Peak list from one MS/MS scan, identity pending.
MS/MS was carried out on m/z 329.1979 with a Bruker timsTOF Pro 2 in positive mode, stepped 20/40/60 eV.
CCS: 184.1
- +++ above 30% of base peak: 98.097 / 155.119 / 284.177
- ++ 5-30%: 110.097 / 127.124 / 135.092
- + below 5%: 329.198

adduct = [M+H]+
neutral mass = 328.1899
precursor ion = C18H25N4O2+
fragments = 284.177 C17H22N3O+; 155.119 C8H15N2O+; 98.097 C6H12N+
neutral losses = CH3NO (formamide (or NH3 + CO)) to 284.177
formula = C18H24N4O2
rdbe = 9
groups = amide, tertiary amine, benzene ring, piperidine
smiles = O=C(N)C1(C)CCCCN1Cc1nnc(Cc2ccccc2C)o1
name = 2-methyl-1-({5-[(2-methylphenyl)methyl]-1,3,4-oxadiazol-2-yl}methyl)piperidine-2-carboxamide
